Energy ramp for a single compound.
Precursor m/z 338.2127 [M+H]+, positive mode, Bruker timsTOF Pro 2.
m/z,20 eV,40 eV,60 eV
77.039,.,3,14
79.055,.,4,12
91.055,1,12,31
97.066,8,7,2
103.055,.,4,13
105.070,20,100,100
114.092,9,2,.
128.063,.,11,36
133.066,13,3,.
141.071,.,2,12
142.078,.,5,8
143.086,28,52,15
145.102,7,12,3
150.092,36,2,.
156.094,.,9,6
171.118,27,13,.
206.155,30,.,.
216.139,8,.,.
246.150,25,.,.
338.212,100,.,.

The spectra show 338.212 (C22H28NO2+) as the strongest signal at low energy, with 105.070 (C8H9+) taking its place at high energy.
Which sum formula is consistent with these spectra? C22H27NO2. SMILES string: Cc1ccccc1C1(CNC(=O)CCc2ccccc2)CCOCC1.
